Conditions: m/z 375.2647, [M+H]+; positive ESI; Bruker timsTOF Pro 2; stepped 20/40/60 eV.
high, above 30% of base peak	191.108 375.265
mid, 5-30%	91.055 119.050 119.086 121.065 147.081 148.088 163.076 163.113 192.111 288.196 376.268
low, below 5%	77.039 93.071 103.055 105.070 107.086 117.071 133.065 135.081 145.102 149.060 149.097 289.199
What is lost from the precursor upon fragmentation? C4H9NO (morpholine) to 288.196. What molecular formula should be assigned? C22H34N2O3. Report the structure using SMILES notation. CCOc1cc2c(cc1CN1CCC(CN3CCOCC3)CC1)OC(C)C2.
